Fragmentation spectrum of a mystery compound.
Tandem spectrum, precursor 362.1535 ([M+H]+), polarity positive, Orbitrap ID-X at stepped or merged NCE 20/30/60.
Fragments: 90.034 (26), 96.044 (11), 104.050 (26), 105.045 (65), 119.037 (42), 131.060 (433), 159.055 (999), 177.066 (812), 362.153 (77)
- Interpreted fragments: 159.055 C9H7N2O+; 131.060 C8H7N2+
- Fragment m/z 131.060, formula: C8H7N2+
- State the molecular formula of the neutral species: C18H23N3O3S
- Functional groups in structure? amide; pyridine; imidazole
- Structural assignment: Cc1nc(C(=O)N2CCS(=O)(=O)C3(CCCCC3)C2)c2ccccn12
